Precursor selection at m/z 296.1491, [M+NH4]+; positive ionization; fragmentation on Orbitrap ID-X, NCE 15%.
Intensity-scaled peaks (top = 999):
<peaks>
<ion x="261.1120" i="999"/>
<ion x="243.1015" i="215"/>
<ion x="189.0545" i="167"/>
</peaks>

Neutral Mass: 278.1154
Fragments: 261.1120 C15H17O4+; 243.1015 C15H15O3+; 189.0545 C11H9O3+
Formula: C15H18O5
Rdbe: 7
Class: Phenylpropanoids and polyketides > Coumarins and derivatives
Np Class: Shikimates and Phenylpropanoids; Coumarins
Smiles: COc1ccc2ccc(=O)oc2c1CC(O)C(C)(C)O
Name: Meranzin
Main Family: Rutaceae
